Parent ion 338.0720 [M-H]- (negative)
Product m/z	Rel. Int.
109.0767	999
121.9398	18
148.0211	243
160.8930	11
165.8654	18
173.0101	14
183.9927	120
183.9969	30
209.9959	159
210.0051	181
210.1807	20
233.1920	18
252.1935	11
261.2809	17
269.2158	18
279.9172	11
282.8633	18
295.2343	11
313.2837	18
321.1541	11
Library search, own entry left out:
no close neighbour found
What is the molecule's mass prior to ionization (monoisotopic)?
339.0786
Formulas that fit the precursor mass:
C15H15ClFN3O3 (+2.0 ppm), C13H12ClF2N7 (-5.3 ppm), C7H20Cl2FN7OS (-5.4 ppm), C8H20ClF2N5OS2 (+7.9 ppm); 92 CHNOPSFCl formulas within 10 ppm
Formula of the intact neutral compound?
C15H15ClFN3O3
What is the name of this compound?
2-(4-chloro-3-fluorophenyl)-2-[(1-propyl-1H-pyrazol-4-yl)formamido]acetic acid
Annotated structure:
CCCn1cc(C(=O)NC(C(=O)O)c2ccc(Cl)c(F)c2)cn1
Instrument:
Bruker timsTOF Pro 2
Which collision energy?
40 eV
Collision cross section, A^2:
244.2
